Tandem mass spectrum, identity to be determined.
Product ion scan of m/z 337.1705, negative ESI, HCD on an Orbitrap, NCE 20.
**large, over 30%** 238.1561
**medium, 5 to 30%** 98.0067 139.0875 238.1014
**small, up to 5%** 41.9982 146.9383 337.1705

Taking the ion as [M-H]-, the neutral mass is 337.1705 + 1.0073 = 338.1778 Da.
Candidates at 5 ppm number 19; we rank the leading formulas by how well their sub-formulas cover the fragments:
C16H26N4O2S +0.4 ppm, 98%
C9H23FN10OS +4.9 ppm, 98%
C13H27FN4O3S -3.0 ppm, 93%
C13H24F2N4O4 +3.6 ppm, 89%
Result: C16H26N4O2S (+0.4 ppm, RDBE 6). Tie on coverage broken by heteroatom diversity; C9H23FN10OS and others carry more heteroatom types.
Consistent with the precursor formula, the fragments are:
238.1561 C12H20N3O2-, loss of C4H5NS
238.1014 C11H16N3OS-, loss of C5H9NO
139.0875 C7H11N2O-, loss of C9H14N2OS
98.0067 C4H4NS-, loss of C12H21N3O2
41.9982 CNO-, loss of C15H25N3OS; cyanate
Structural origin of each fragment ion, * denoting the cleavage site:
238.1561 *C(=O)NCC1CCN(C(=O)NC(C)(C)C)CC1
238.1014 *N1CCC(CNC(=O)Nc2cccs2)CC1
98.0067 *Nc1cccs1
Annotation: CC(C)(C)NC(=O)N1CCC(CNC(=O)Nc2cccs2)CC1, C16H26N4O2S
